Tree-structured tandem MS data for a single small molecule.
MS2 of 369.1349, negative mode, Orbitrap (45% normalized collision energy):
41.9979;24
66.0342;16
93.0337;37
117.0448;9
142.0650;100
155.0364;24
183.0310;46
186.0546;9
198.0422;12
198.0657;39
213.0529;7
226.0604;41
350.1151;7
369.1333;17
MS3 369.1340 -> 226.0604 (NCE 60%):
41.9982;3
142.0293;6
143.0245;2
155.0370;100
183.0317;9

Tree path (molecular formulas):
C22H17N4O2- -(C10H9N)-> C12H8N3O2-
ADDUCT: [M-H]-
FORMULA: C22H18N4O2
SMILES: Cn1nc(-c2ccccc2NC(=O)c2ccc(-n3cccc3)cc2)ccc1=O
